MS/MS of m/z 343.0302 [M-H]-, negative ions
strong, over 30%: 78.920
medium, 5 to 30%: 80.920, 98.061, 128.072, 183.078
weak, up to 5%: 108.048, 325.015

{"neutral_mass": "344.0372", "formula": "C13H17BrN2O4", "diagnostic_ions": "78.920 = bromide", "smiles": "Cc1cc(Br)oc1C(=O)NCC1(C(N)=O)CCOCC1", "instrument": "Bruker timsTOF Pro 2", "collision_energy": "40 eV", "ccs": "172.1"}
